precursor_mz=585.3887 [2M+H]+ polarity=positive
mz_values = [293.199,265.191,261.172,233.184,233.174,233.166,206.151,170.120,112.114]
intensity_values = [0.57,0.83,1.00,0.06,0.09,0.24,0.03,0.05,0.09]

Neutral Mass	292.1899
Formula	C15H24N4O2
Precursor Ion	C30H49N8O4+
Fragments	293.199 C15H25N4O2+; 261.172 C14H21N4O+; 112.114 C7H14N+
Rdbe	6
Smiles	n1nc2c([nH]1)CCC(C(=O)N1CCCC(C)(OC)CC1)C2
Instrument	Bruker timsTOF Pro 2
Collision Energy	40 eV
Ccs	244.5
